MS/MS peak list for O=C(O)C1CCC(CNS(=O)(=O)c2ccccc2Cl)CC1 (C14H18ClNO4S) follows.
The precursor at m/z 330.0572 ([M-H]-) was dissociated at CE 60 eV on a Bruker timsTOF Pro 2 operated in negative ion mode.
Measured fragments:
strong (>30%): 77.9659 [NO2S-] 90.0353
medium (5-30%): 63.9620 [O2S-] 126.0112 156.1031 [C8H14NO2-] 189.9721 [C6H5ClNO2S-]
weak (<5%): 78.9745 [HNO2S-] 153.9982 [C6H4NO2S-]
CCS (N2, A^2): 176.3
